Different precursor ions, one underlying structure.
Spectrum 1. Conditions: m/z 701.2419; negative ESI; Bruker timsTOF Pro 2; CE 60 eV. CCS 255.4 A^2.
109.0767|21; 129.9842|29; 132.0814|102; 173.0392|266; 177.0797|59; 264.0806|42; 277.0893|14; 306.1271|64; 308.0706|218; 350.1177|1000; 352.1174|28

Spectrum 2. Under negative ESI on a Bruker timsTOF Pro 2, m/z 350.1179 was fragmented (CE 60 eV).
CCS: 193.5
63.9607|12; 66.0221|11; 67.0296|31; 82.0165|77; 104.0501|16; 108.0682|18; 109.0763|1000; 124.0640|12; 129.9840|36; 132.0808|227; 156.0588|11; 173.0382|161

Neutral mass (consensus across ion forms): 351.1246 from 701.2419 as [2M-H]-, 351.1252 from 350.1179 as [M-H]-
Elemental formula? C16H21N3O4S. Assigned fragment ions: from the [M-H]- precursor, 173.0382 C6H9N2O2S-, 132.0808 C9H10N-, 129.9840 C3H2N2O2S-, 109.0763 C6H9N2-, 67.0296 C3H3N2-. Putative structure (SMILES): CC(Cc1ccc(NS(=O)(=O)c2cn(C(C)C)cn2)cc1)C(=O)O.
